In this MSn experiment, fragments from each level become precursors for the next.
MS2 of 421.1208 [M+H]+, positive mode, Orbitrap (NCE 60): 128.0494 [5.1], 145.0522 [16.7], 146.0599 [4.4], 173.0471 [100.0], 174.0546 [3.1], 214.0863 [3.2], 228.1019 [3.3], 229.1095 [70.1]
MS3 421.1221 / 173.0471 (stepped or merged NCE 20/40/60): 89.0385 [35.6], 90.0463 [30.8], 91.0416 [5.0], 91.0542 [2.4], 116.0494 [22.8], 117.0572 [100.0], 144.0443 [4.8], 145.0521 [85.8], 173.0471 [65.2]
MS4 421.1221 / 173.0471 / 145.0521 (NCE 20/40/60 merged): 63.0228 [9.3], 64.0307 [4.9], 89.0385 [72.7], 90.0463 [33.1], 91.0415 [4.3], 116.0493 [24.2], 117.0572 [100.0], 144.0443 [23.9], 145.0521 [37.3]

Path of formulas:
C23H21N2O4S+, minus C13H14NO2S gives C10H7NO2+, minus CO gives C9H7NO+
Q: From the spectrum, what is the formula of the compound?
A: C23H20N2O4S
Q: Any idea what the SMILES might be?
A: CC1(C)CC(=O)c2c(oc3ccc(NS(=O)(=O)c4cccc5cccnc45)cc23)C1
